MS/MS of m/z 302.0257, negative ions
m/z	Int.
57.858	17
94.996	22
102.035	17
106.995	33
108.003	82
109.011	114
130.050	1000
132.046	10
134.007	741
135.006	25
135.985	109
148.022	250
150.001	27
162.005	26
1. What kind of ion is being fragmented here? [M-H]-
2. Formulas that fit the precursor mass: C15H11Cl2N3 (-0.1 ppm), C12H14ClNO4S (-0.8 ppm), C12H11ClFNO5 (+6.6 ppm), C10H13ClF3NO2S (+7.3 ppm); 62 CHNOPSFCl formulas within 10 ppm
3. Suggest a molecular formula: C12H14ClNO4S
4. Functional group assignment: carboxylic acid, amide, morpholine, thiophene, aryl chloride
5. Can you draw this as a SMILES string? CC(C(=O)N1CCOC(C(=O)O)C1)c1ccc(Cl)s1
6. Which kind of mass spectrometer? Bruker timsTOF Pro 2
7. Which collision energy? 60 eV
8. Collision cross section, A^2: 178.1
